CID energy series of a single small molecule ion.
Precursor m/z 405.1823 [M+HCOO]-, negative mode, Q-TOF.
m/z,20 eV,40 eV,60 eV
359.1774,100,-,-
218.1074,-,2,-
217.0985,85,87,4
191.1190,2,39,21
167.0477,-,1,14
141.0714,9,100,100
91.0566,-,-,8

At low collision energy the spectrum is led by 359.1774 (C23H23N2O2-); at high energy, 141.0714 (C11H9-) takes over.
Identify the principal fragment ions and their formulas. 359.1774 C23H23N2O2-, 217.0985 C12H13N2O2-, 191.1190 C11H15N2O-, 141.0714 C11H9-
Anyone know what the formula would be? C23H24N2O2
Predicted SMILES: O=C(CNC(=O)Cc1cccc2ccccc12)NCCCc1ccccc1
